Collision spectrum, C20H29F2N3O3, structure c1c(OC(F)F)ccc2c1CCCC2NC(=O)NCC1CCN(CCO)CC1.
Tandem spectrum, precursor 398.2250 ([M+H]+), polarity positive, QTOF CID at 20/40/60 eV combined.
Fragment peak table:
> 185.130 ... 100
> 197.078 ... 93
> 398.227 ... 74
> 147.081 ... 23
> 142.124 ... 22
> 129.071 ... 12
> 167.119 ... 6
> 202.156 ... 6
> 149.077 ... 5
Collision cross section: 188.0
